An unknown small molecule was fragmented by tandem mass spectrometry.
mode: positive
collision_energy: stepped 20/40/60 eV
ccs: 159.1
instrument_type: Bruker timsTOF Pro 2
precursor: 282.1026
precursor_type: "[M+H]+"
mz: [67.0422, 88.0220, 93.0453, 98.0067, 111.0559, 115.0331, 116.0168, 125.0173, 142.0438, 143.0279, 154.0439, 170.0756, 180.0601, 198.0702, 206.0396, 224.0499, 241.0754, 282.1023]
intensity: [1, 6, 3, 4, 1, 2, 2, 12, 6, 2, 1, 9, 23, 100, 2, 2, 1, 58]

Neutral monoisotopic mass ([M+H]+): 282.1026 - 1.0073 = 281.0953 Da
24 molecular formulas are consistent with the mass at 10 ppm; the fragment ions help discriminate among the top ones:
C8H16FN5O3S -1.7 ppm, 86%
C11H15N5O2S +2.4 ppm, 100%
C10H17ClFN3O3 +3.8 ppm, 90%
C9H17FN3O4P +4.5 ppm, 93%
Note: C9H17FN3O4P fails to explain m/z 98.0067, but C11H15N5O2S accounts for it as C4H4NS+.
C11H15N5O2S explains the most fragment signal, so it is taken as the formula (+2.4 ppm, 7 rings plus double bonds).
What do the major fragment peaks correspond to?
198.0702 C8H12N3OS+, loss of C3H4N2O
180.0601 C8H10N3S+, loss of C3H6N2O2
170.0756 C7H12N3S+, loss of C4H4N2O2
142.0438 C5H8N3S+, loss of C6H8N2O2
125.0173 C5H5N2S+, loss of C6H11N3O2
98.0067 C4H4NS+, loss of C7H12N4O2
Fragment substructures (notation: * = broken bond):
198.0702 *C1CC(O)CN1c1nc(CC)ns1
180.0601 *C1CC(*)N(c2nc(CC)ns2)C1
142.0438 *CN(*)c1nc(CC)ns1
Top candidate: (3R,5R)-1-(3-ethyl-1,2,4-thiadiazol-5-yl)-5-(3-methyl-1,2,4-oxadiazol-5-yl)pyrrolidin-3-ol, C11H15N5O2S, SMILES c1(C2CC(O)CN2c2nc(CC)ns2)nc(C)no1
